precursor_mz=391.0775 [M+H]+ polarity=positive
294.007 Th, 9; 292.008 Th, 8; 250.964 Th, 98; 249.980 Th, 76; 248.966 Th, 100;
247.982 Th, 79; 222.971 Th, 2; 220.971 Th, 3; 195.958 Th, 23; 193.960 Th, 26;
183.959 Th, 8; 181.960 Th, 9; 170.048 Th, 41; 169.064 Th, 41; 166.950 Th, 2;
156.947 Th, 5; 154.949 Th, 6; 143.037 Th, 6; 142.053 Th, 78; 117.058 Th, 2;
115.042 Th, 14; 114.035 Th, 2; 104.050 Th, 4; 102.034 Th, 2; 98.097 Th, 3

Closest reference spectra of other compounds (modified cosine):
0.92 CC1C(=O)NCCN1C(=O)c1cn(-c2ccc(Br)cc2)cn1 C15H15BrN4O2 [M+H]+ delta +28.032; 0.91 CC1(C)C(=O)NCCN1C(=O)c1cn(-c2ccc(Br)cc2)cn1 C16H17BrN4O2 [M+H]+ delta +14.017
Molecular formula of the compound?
C17H19BrN4O2
Annotate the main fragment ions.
248.966 C10H6BrN2O+, 247.982 C10H7BrN3+, 142.053 C9H6N2+
Rings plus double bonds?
10
Present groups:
amide; lactam; benzene ring; piperazine; imidazole; aryl bromide
Inferred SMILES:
CC(C)C1C(=O)NCCN1C(=O)c1cn(-c2ccc(Br)cc2)cn1
Compound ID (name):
4-[1-(4-bromophenyl)-1H-imidazole-4-carbonyl]-3-(propan-2-yl)piperazin-2-one
MS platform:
Bruker timsTOF Pro 2
Collision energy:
60 eV
Collision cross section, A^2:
189.3
